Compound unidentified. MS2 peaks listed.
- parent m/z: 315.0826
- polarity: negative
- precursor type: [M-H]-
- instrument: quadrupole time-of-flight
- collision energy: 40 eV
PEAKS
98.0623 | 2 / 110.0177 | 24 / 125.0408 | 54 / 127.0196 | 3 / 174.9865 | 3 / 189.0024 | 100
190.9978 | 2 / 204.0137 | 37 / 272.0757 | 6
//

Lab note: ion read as [M-H]-, so M = 315.0826 + 1.0073 = 316.0899 Da.
Elemental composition C13H17FN2O4S (+1.8 ppm, RDBE 6), picked from 65 formulas within 10 ppm.
With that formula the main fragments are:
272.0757 C12H15FNO3S-, loss of isocyanic acid (CHNO)
204.0137 C7H7FNO3S-, loss of C6H9NO
189.0024 C7H6FO3S-, loss of C6H10N2O
125.0408 C7H6FO-, loss of C6H10N2O3S
110.0177 C6H3FO-, loss of C7H13N2O3S
Suggested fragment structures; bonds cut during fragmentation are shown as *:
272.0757 *C1CN(S(=O)(=O)c2ccc(F)c(OC)c2)CC1C
204.0137 *N(*)S(=O)(=O)c1ccc(F)c(OC)c1
189.0024 *S(=O)(=O)c1ccc(F)c(OC)c1
125.0408 *c1ccc(F)c(OC)c1
Solution: (3S,4S)-1-(4-fluoro-3-methoxybenzenesulfonyl)-4-methylpyrrolidine-3-carboxamide (C13H17FN2O4S), SMILES COc1cc(S(=O)(=O)N2CC(C)C(C(N)=O)C2)ccc1F.
